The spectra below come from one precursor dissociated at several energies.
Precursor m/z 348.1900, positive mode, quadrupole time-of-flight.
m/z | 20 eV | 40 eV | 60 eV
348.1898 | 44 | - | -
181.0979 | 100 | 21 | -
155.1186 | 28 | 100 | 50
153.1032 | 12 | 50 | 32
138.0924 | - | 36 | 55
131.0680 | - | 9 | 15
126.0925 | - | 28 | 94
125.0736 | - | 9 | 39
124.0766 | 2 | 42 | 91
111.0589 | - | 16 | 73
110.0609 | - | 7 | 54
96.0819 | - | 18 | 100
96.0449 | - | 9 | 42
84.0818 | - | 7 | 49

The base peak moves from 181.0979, C9H13N2O2+, at the lowest energy to 96.0819, C6H10N+, at the highest.
Q: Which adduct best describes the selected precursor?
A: [M+H]+
Q: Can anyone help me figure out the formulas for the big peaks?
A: 181.0979 C9H13N2O2+, 155.1186 C8H15N2O+, 131.0680 C7H9F2+, 126.0925 C7H12NO+, 96.0819 C6H10N+, 96.0449 C5H6NO+, 84.0818 C5H10N+
Q: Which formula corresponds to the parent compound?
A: C16H24F3N3O2
Q: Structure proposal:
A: CN1CC2C(CCCN2C(=O)NC(C2CCCC2)C(F)(F)F)C1=O
